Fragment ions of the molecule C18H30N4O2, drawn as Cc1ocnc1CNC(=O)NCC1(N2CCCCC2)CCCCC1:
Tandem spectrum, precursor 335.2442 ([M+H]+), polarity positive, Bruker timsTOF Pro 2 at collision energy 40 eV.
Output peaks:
86.097 <0.233> 95.086 <0.054> 96.045 <1.000> 112.113 <0.076> 113.072 <0.207>
